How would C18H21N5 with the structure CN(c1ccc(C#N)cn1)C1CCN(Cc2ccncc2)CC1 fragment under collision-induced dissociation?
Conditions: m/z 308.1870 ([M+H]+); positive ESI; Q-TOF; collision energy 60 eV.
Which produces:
>30%	92.0506
5-30%	80.0508 106.0659 119.0628 121.0767
<5%	94.0651 130.0658
